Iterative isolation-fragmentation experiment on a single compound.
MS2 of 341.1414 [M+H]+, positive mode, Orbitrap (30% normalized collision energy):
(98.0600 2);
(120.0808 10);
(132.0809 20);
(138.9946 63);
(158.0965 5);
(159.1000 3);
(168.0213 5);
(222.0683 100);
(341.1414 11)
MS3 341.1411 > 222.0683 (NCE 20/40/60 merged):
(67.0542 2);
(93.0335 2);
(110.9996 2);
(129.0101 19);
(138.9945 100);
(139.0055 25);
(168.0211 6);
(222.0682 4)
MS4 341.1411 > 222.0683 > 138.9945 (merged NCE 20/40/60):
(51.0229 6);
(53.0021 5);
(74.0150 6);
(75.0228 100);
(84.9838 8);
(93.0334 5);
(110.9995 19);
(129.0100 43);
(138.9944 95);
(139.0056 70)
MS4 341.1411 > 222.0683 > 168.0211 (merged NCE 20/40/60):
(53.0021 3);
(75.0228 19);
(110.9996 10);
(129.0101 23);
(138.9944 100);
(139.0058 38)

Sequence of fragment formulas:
C20H22ClN2O+ -(C8H9N)-> C12H13ClNO+ -(C5H9N)-> C7H4ClO+
C20H22ClN2O+ -(C8H9N)-> C12H13ClNO+ -(C4H6)-> C8H7ClNO+
{"formula": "C20H21ClN2O", "smiles": "O=C(c1cccc(Cl)c1)N1CCC(N2CCc3ccccc32)CC1", "name": "1-[1-(3-CHLOROBENZOYL)PIPERIDIN-4-YL]-2,3-DIHYDRO-1H-INDOLE"}
